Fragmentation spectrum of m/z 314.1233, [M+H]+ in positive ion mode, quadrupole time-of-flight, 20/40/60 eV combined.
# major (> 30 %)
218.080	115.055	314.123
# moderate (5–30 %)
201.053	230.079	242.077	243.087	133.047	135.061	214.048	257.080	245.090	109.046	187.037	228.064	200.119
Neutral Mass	313.1150
Precursor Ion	C13H15F3N5O+
Fragments	230.079 C11H11F3NO+, 218.080 C10H11F3NO+, 201.053 C10H8F3O+
Formula	C13H14F3N5O
Rdbe	8
Groups	secondary amine, benzene ring, trifluoromethyl
Smiles	Cn1nnc(CNC2(c3cccc(OC(F)(F)F)c3)CC2)n1
Name	N-[(2-methyl-2H-1,2,3,4-tetrazol-5-yl)methyl]-1-[3-(trifluoromethoxy)phenyl]cyclopropan-1-amine
